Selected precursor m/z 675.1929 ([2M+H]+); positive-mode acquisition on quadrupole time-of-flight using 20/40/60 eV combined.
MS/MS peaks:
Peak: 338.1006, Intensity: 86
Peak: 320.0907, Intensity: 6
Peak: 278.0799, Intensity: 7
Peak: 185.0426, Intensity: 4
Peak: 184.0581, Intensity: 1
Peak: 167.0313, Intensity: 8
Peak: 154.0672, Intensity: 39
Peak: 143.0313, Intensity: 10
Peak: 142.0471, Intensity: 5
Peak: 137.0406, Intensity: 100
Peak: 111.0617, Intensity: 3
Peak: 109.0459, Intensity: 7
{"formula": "C17H14F3NO3", "smiles": "Fc1ccc(C(CC(=O)O)NC(=O)c2cccc(F)c2C)c(F)c1", "name": "3-(2,4-difluorophenyl)-3-[(3-fluoro-2-methylphenyl)formamido]propanoic acid"}
